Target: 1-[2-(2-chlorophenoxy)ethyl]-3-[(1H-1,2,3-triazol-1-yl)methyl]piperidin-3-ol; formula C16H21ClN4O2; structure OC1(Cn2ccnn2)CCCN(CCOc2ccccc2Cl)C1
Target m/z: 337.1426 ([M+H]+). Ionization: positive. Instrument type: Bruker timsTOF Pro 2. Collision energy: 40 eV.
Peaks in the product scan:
strong (>30%): 252.116 [C14H19ClNO+] 250.100 [C14H17ClNO+] 198.069 [C10H13ClNO+] 155.027 [C8H8ClO+] 124.112 [C8H14N+] 123.105 [C8H13N+] 122.097 [C8H12N+] 110.097 [C7H12N+] 108.082 [C7H10N+] 95.074 [C6H9N+]
medium (5-30%): 268.110 [C14H19ClNO2+] 126.092 [C7H12NO+] 112.076 [C6H10NO+] 94.066 [C6H8N+] 91.055 [C7H7+] 82.066 [C5H8N+]
CCS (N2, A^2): 174.4
